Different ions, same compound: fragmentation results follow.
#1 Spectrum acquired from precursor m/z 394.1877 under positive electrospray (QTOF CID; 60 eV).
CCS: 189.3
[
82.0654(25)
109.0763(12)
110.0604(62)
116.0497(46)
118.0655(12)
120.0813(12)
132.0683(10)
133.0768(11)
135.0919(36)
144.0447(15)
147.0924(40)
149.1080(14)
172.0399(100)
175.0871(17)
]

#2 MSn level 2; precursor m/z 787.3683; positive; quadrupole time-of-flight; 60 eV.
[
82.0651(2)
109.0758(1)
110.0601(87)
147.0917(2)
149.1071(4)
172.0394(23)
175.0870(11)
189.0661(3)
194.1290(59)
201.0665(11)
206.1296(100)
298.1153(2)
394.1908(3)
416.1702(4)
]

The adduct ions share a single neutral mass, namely 393.1804 from 394.1877 as [M+H]+, 393.1805 from 787.3683 as [2M+H]+.
formula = C21H23N5O3
fragments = from the [2M+H]+ precursor, 206.1296 C11H16N3O+, 201.0665 C11H9N2O2+, 194.1290 C10H16N3O+, 172.0394 C10H6NO2+, 110.0601 C6H8NO+
smiles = Cc1c(C2C(CNC(=O)c3cccc4ccc(O)nc34)CC(=O)N2C)cnn1C
